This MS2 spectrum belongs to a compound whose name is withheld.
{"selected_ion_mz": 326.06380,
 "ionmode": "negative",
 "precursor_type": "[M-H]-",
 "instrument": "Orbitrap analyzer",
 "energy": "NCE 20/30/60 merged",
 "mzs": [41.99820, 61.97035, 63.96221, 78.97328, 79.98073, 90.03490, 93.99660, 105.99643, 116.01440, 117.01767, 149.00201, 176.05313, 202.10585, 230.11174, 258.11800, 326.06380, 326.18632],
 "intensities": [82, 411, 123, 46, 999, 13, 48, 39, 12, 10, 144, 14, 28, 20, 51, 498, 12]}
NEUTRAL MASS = 327.0711
FRAGMENTS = 149.00201 C3H5N2O3S-, 105.99643 C2H4NO2S-, 93.99660 CH4NO2S-, 79.98073 H2NO2S-, 78.97328 HNO2S-, 63.96221 O2S-, 61.97035 NOS-, 41.99820 CNO-
DIAGNOSTIC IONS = 41.99820 = cyanate
FORMULA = C13H17N3O3S2
RDBE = 7
SMILES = S(N)(=O)(=O)CCNC(=O)c1ccsc1-n1c(C)ccc1C
